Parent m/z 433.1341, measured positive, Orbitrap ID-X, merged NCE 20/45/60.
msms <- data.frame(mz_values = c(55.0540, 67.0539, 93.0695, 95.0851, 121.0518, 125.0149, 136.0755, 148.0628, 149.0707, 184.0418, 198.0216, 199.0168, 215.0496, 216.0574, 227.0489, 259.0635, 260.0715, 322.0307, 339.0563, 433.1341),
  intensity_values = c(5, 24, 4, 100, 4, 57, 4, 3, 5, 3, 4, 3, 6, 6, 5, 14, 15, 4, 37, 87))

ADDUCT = [M+H]+
FORMULA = C22H25ClN2O3S
SMILES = c1(C(=O)NC2CC3CCC2C3)ccc(N(Cc2ccccc2Cl)S(C)(=O)=O)cc1
